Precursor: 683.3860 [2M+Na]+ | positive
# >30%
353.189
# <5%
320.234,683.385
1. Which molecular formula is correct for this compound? C16H30N2O3S
2. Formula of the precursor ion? C32H60N4NaO6S2+
3. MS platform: Bruker timsTOF Pro 2
4. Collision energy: stepped 20/40/60 eV
5. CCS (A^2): 270.1
